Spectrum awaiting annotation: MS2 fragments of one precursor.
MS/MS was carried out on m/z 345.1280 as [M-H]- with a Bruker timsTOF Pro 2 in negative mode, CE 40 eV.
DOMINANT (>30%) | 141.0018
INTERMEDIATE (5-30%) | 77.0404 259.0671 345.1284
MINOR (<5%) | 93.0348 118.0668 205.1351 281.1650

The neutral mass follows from [M-H]- as 345.1280 + 1.0073 = 346.1353 Da.
Elemental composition C18H22N2O3S (+0.5 ppm, RDBE 9), picked from 76 formulas within 10 ppm.
Major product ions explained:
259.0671 C14H13NO2S-, loss of C4H8NO
141.0018 C6H5O2S-, loss of C12H16N2O
77.0404 C6H5-, loss of C12H16N2O3S
The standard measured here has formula C18H22N2O3S and structure Cc1ccc(CN2CCOCC2)cc1NS(=O)(=O)c1ccccc1.
